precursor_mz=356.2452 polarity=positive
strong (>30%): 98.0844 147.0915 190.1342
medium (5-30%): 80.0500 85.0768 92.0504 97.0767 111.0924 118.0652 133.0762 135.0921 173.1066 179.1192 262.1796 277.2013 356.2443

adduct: [M+H]+
formula: C20H29N5O
smiles: Cn1nccc1C1OCCCC1CN1CCN(Cc2ccccn2)CC1
instrument: Bruker timsTOF Pro 2
collision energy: 40 eV
ccs: 187.3
